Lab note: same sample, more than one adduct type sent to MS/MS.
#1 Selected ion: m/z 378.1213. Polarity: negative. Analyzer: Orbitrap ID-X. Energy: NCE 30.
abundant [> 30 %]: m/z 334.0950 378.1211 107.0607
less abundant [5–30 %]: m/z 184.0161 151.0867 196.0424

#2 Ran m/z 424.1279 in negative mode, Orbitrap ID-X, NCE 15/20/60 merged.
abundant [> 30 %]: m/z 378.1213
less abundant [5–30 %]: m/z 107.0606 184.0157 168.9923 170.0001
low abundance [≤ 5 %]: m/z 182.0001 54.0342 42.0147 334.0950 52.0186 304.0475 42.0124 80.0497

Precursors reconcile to 379.1286 from 378.1213 as [M-H]-, 379.1297 from 424.1279 as [M+HCOO]-.
Which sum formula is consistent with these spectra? C18H22ClN3O4
Assign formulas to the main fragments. from the [M-H]- precursor, 334.0950 C16H17ClN3O3-; 151.0867 C8H11N2O-; 107.0607 C6H7N2-
What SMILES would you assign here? COc1cc(CNC(=O)c2n[nH]c3c2CC(C)OC3C)cc(Cl)c1OC
